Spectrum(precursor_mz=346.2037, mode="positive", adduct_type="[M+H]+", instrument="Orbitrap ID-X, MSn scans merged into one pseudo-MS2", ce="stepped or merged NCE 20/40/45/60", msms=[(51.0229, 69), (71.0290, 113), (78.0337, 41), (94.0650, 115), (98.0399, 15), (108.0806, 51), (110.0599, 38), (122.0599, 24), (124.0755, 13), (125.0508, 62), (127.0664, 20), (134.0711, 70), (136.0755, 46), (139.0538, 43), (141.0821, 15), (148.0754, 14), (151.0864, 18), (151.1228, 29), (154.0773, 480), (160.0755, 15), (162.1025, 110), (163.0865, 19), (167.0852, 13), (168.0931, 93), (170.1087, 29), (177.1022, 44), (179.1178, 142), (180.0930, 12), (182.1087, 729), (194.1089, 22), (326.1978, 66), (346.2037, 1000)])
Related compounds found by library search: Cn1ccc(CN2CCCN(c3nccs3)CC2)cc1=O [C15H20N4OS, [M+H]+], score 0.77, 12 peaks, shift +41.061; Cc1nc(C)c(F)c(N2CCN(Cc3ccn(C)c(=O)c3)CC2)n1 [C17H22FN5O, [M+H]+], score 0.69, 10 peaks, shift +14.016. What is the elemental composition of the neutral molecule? C18H24FN5O. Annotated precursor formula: C18H25FN5O+. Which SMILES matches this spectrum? CCc1ncnc(N2CCCN(Cc3ccn(C)c(=O)c3)CC2)c1F.
